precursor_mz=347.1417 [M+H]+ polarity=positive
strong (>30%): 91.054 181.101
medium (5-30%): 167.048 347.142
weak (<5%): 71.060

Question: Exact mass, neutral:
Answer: 346.1351
Question: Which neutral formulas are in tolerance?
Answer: C10H26N4O5S2 (-0.1 ppm), C12H23N6O2PS (+1.0 ppm), C11H16F6N6 (+1.0 ppm), C18H22N2O3S (-2.0 ppm), C11H28ClN4O2PS (-4.3 ppm); 42 CHNOPSFCl formulas within 5 ppm
Question: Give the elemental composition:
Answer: C18H22N2O3S
Question: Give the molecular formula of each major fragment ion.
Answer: 167.048 C4H11N2O3S+, 91.054 C7H7+
Question: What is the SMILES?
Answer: CN(Cc1ccccc1)C(=O)CN(Cc1ccccc1)S(C)(=O)=O
Question: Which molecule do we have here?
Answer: N-benzyl-2-[benzyl(methylsulfonyl)amino]-N-methylacetamide
Question: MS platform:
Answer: Orbitrap ID-X
Question: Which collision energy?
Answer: NCE 15
